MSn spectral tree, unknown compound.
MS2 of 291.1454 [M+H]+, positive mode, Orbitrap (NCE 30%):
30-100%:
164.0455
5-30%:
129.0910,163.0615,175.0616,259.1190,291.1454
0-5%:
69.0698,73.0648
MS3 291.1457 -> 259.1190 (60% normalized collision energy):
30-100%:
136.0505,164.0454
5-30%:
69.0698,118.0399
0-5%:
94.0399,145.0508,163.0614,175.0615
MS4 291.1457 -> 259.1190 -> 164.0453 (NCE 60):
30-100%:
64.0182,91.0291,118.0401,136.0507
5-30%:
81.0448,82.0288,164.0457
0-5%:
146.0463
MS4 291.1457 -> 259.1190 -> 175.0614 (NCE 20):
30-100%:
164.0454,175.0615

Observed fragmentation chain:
C14H19N4O3+ -(CH4O)-> C13H15N4O2+ -(C5H8O)-> C8H7N4O+
Q: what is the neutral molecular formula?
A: C14H18N4O3
Q: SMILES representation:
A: O=C(OC)C(C)(C)CCNC(=O)c1ccnc2nc[nH]c12
